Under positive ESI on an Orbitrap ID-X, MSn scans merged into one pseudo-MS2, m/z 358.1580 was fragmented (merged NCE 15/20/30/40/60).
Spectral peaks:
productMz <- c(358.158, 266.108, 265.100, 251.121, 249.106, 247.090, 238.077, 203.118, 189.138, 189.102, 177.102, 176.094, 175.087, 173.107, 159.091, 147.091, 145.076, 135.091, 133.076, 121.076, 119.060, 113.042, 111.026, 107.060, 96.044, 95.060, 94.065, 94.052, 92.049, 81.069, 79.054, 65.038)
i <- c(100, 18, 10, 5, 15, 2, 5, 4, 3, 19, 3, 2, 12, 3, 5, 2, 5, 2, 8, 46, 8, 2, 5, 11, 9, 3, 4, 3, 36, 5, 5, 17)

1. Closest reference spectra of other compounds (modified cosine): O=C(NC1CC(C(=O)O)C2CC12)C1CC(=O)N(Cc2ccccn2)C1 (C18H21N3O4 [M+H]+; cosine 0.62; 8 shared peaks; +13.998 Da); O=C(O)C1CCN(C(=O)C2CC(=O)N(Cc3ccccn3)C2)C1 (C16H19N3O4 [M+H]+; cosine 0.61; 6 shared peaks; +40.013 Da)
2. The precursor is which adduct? [M+H]+
3. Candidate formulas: C19H23N3O2S (-1.0 ppm), C27H19N (-2.9 ppm), C20H24NO3P (+3.8 ppm); 31 CHNOPSFCl formulas within 5 ppm
4. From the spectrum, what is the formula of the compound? C19H23N3O2S
5. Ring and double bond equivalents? 10
6. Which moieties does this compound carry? benzene ring, pyridine, morpholine
7. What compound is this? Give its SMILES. O=S1(=Nc2ccccc2)CCC2(CC1)CN(c1ccccn1)CCO2
